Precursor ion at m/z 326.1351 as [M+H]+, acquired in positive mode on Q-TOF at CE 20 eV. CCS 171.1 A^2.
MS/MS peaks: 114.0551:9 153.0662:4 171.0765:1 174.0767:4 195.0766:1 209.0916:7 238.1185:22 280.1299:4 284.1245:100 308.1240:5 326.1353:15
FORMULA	C14H19N3O6
SMILES	CC(=O)N(CC(=O)O)CC1CN(C(=O)c2cc(C)no2)CCO1
NAME	2-(N-{[4-(3-methyl-1,2-oxazole-5-carbonyl)morpholin-2-yl]methyl}acetamido)acetic acid
